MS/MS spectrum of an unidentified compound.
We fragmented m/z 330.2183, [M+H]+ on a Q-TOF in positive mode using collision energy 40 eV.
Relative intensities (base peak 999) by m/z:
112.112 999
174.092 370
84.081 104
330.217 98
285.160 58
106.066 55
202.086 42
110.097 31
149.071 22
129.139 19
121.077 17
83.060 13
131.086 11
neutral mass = 329.2103
precursor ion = C19H28N3O2+
fragments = 285.160 C17H21N2O2+, 174.092 C11H12NO+, 112.112 C7H14N+, 106.066 C7H8N+, 84.081 C5H10N+
neutral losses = C2H7N (dimethylamine or ethylamine) to 285.160
diagnostic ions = 84.081 = tetrahydropyridinium (piperidine type)
formula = C19H27N3O2
smiles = CCN1CCC(NC(=O)Cc2ccc(N3CCCC3=O)cc2)CC1
